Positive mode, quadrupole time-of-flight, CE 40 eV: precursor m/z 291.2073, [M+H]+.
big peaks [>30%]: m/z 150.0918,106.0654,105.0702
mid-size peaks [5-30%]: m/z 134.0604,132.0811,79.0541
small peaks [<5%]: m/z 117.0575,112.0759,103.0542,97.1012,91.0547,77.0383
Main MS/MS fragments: 150.0918 C9H12NO+; 134.0604 C8H8NO+; 132.0811 C9H10N+; 106.0654 C7H8N+; 105.0702 C8H9+. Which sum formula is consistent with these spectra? C17H26N2O2. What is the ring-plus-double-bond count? 6. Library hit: 2-{[2-(cycloheptyloxy)ethyl]amino}-2-phenylacetamide. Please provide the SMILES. NC(=O)C(NCCOC1CCCCCC1)c1ccccc1.
